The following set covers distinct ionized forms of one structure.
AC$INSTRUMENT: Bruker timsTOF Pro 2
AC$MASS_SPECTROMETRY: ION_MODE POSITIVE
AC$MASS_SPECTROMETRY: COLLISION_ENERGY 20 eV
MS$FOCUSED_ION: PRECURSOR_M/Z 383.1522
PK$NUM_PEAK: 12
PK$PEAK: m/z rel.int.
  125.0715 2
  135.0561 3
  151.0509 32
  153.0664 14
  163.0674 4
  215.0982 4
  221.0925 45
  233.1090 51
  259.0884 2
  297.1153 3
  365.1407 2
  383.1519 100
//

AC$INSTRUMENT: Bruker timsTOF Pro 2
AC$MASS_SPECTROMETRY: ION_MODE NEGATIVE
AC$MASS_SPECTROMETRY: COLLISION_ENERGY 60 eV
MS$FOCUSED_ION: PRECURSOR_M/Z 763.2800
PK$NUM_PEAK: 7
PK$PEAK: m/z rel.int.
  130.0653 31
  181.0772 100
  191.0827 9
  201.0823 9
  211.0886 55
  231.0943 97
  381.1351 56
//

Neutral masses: 382.1449 from 383.1522 as [M+H]+, 382.1436 from 763.2800 as [2M-H]-.
- Elemental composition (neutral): C20H19FN4O3
- For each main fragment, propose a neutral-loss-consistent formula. from the [2M-H]- precursor, 231.0943 C13H12FN2O-; 201.0823 C12H10FN2-; 191.0827 C10H11N2O2-; 181.0772 C12H9N2-
- Translate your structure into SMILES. O=C(NCc1ccnc(O)c1)C1CCOC1c1cnn(-c2ccccc2F)c1
